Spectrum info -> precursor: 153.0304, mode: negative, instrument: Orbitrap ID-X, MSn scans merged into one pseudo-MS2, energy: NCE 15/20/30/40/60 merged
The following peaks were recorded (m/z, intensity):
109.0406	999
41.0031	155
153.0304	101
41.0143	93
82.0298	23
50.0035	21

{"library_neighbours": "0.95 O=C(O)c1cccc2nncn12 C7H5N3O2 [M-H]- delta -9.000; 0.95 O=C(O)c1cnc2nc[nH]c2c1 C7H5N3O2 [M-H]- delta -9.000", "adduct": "[M-H]-", "formula": "C6H6N2O3", "neutral_losses": "CO2 (carbon dioxide) to 109.0406", "smiles": "Cc1cc(=O)c(C(=O)O)n[nH]1"}
